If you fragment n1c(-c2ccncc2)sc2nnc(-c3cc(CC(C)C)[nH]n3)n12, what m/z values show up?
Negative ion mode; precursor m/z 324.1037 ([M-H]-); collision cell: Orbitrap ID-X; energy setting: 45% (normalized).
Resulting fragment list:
#MZ,RelativeIntensity,label
148.087,100,
188.093,21,
57.975,19,
324.103,12,C15H14N7S-
202.018,9,C8H4N5S-
162.090,7,
119.036,3,
105.033,3,
66.009,3,
